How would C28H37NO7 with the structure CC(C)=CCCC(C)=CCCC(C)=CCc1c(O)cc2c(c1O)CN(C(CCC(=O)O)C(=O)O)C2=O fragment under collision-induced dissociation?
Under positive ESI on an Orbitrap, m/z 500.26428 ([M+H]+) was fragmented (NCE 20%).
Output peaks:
dominant: 262.07123 [C13H12NO5+],290.06619 [C14H12NO6+],308.07696 [C14H14NO7+],454.25903 [C27H36NO5+]. intermediate: 123.11674 [C9H15+],137.13246 [C10H17+],191.17969 [C14H23+],244.06062 [C13H10NO4+],318.13409 [C17H20NO5+],330.13477 [C18H20NO5+],346.12881 [C18H20NO6+],364.13934 [C18H22NO7+],386.19620 [C22H28NO5+],408.25381 [C26H34NO3+],436.24866 [C27H34NO4+],500.26367 [C28H38NO7+].
